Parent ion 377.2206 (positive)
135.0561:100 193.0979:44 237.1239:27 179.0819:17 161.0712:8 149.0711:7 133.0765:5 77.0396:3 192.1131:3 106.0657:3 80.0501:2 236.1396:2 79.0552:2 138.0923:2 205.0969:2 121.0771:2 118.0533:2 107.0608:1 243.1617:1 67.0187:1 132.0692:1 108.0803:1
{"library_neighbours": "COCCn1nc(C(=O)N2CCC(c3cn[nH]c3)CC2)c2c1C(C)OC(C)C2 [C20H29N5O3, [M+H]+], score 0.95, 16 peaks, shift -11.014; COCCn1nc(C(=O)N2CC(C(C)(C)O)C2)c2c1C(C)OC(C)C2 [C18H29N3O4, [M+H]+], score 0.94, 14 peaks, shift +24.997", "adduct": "[M+H]+", "candidate_formulas": "C19H28F4N2O (-1.2 ppm), C15H30FN6O2P (-5.0 ppm), C19H28N4O4 (+6.0 ppm), C17H30F2N4OS (+6.6 ppm), C12H31F2N6O3P (-8.0 ppm); 46 CHNOPSFCl formulas within 10 ppm", "formula": "C19H28N4O4", "fragments": "237.1239 C12H17N2O3+; 193.0979 C10H13N2O2+; 192.1131 C10H14N3O+; 179.0819 C9H11N2O2+; 161.0712 C9H9N2O+; 149.0711 C8H9N2O+; 135.0561 C7H7N2O+; 133.0765 C8H9N2+", "rdbe": "8", "groups": "amide; lactam; methoxy; piperazine; pyrazole", "smiles": "COCCn1nc(C(=O)N2CCN(C3CC3)C(=O)C2)c2c1C(C)OC(C)C2", "instrument": "Bruker timsTOF Pro 2", "collision_energy": "60 eV", "ccs": "189.9"}
